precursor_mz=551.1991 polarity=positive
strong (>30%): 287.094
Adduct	[2M+Na]+
Neutral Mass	264.1045
Formula	C12H16N4OS
Instrument	Bruker timsTOF Pro 2
Collision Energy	20 eV
Ccs	230.0
